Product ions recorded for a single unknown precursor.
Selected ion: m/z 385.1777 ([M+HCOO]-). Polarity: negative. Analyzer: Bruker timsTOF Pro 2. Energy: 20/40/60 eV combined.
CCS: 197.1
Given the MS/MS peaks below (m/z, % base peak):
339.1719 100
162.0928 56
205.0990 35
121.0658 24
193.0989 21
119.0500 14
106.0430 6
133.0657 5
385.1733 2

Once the [M+HCOO]- adduct is accounted for, M = 385.1777 - 44.9982 = 340.1795 Da.
formula_candidates=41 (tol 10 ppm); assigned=C20H24N2O3; error=+2.4 ppm; rdbe=10
Fragment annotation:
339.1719 C20H23N2O3-, loss of formic acid from the adduct (CH2O2)
205.0990 C11H13N2O2-, loss of C10H12O3
193.0989 C10H13N2O2-, loss of C11H12O3
162.0928 C10H12NO-, loss of C11H13NO4
121.0658 C8H9O-, loss of C13H16N2O4
Bond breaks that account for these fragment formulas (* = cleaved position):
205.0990 *NC(=O)NC(C)C1COc2ccccc21
193.0989 *NC(=O)NC(CO)Cc1ccccc1
162.0928 *NC(C)C1COc2ccccc21
121.0658 *C1COc2ccccc21
The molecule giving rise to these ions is CC(NC(=O)NC(CO)Cc1ccccc1)C1COc2ccccc21 (C20H24N2O3).
